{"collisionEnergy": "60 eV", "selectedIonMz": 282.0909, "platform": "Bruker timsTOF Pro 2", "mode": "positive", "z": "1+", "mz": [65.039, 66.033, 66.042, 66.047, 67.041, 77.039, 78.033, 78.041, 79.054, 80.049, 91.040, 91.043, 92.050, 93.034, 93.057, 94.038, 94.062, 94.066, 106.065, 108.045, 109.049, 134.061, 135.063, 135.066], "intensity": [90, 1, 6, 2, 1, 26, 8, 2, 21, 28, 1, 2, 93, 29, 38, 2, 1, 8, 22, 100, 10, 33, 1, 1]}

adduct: [M+H]+
fragments: 134.061 C8H8NO+; 92.050 C6H6N+; 77.039 C6H5+
formula: C12H15N3O3S
groups: amide; nitrile; sulfonamide; benzene ring
smiles: CC(=O)Nc1ccc(S(=O)(=O)NC(C)CC#N)cc1
